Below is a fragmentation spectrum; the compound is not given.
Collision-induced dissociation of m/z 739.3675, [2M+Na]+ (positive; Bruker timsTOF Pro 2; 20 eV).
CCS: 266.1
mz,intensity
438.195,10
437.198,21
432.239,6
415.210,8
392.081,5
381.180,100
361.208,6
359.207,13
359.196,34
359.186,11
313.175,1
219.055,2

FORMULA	C20H26N2O4
SMILES	COc1cc(C(=O)N(Cc2ccccc2)C2CC(C)(C)OC2(C)C)on1
